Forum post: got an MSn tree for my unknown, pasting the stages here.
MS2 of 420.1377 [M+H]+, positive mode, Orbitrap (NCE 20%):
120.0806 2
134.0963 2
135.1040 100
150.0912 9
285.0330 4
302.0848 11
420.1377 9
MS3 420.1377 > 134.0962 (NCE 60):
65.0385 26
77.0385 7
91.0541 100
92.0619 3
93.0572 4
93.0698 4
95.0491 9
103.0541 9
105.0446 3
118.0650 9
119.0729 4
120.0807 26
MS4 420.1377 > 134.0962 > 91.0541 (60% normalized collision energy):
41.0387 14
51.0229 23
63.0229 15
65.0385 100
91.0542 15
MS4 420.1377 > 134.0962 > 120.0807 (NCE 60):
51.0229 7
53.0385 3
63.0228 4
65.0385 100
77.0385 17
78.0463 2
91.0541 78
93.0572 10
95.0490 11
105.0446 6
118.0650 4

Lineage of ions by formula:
C23H22N3O3S+ -(C14H10N2O3S)-> C9H12N+ -(C2H5N)-> C7H7+
C23H22N3O3S+ -(C14H10N2O3S)-> C9H12N+ -(CH2)-> C8H10N+
- Molecular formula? C23H21N3O3S
- What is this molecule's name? N-(2-ETHYLPHENYL)-N-METHYL-2-(3-PHENYL-1,2,4-OXADIAZOL-5-YL)BENZENE-1-SULFONAMIDE
- Translate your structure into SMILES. CCc1ccccc1N(C)S(=O)(=O)c1ccccc1-c1nc(-c2ccccc2)no1
